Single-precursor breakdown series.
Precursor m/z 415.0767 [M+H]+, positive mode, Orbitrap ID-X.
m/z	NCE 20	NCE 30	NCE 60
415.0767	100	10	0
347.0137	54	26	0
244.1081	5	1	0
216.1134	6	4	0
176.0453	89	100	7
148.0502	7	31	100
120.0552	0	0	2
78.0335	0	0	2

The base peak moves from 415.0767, C19H20BrN4O2+, at the lowest energy to 148.0502, C7H6N3O+, at the highest.
{"fragments": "347.0137 C14H12BrN4O2+; 176.0453 C8H6N3O2+; 148.0502 C7H6N3O+", "formula": "C19H19BrN4O2", "smiles": "O=C(Cn1c(=O)n(C2CCCC2)c2ncccc21)Nc1ccc(Br)cc1", "name": "N-(4-BROMOPHENYL)-2-{3-CYCLOPENTYL-2-OXO-1H,2H,3H-IMIDAZO[4,5-B]PYRIDIN-1-YL}ACETAMIDE"}
